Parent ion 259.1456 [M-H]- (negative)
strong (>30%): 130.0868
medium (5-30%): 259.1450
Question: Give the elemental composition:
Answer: C15H20N2O2
Question: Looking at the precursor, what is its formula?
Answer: C15H19N2O2-
Question: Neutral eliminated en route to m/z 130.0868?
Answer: C9H7N
Question: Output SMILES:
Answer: CC(C)C(O)C(=O)N(C)Cc1cccc2[nH]ccc12
Question: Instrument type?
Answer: Bruker timsTOF Pro 2
Question: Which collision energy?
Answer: 20 eV
Question: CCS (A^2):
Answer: 163.8
